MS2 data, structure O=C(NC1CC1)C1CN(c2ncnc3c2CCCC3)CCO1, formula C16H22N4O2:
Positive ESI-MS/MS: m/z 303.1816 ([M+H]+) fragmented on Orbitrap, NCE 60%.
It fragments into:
303.182; 21 | 218.129; 81 | 190.134; 18 | 190.097; 15 | 188.118; 5 | 176.118; 100 | 176.082; 25 | 174.103; 16 | 162.102; 73 | 160.087; 6 | 151.086; 5 | 149.107; 17 | 148.087; 50 | 135.092; 8 | 134.084; 7 | 134.071; 5 | 133.076; 5 | 133.063; 5 | 121.076; 6 | 68.049; 10
